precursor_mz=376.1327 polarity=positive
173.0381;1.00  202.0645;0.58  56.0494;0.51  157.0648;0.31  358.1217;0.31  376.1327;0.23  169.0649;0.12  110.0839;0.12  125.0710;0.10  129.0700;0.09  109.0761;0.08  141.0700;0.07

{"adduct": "[M+H]+", "candidate_formulas": "C18H21N3O4S (+0.4 ppm), C13H24F2NO7P (-1.1 ppm), C15H19F2N3O6 (+3.3 ppm); 53 CHNOPSFCl formulas within 5 ppm", "formula": "C18H21N3O4S", "fragments": "202.0645 C7H12N3O2S+; 173.0381 C6H9N2O2S+; 56.0494 C3H6N+", "smiles": "Cc1nn(C)c(C)c1S(=O)(=O)N1CCC2(CC1)OC(=O)c1ccccc12", "instrument": "Orbitrap ID-X", "collision_energy": "stepped or merged NCE 20/30/60"}
